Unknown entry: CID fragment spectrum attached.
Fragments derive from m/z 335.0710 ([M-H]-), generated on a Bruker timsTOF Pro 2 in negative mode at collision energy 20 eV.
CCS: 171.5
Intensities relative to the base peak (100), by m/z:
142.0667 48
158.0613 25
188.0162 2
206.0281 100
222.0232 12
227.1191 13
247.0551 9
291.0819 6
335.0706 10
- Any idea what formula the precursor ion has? C15H15N2O5S-
- MolecularFormula: C15H16N2O5S
- What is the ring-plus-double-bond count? 9
- Best-matching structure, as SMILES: Cc1ccc2ncccc2c1S(=O)(=O)N1CCOCC1C(=O)O
